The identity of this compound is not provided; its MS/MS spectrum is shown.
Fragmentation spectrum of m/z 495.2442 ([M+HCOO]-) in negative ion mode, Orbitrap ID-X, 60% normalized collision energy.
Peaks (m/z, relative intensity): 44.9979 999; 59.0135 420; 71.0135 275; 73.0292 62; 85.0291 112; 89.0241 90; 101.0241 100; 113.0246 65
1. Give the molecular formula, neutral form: C21H38O10
2. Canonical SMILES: CC(C)(OC1OC(CO)C(O)C(O)C1O)C1CCC(O)(CO)C2CC(O)C(C)(O)C2C1
3. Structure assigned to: Atractyloside B
4. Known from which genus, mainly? Atractylodes
